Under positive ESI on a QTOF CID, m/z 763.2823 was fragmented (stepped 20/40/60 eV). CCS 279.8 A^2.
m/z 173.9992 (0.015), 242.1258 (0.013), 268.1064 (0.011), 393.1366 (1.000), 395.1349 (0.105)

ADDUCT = [2M+Na]+
FORMULA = C19H22N4O2S
PRECURSOR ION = C38H44N8NaO4S2+
RDBE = 11
SMILES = Cc1c(C#N)c(NC(=O)CSc2ccccn2)n(CC2CCCO2)c1C
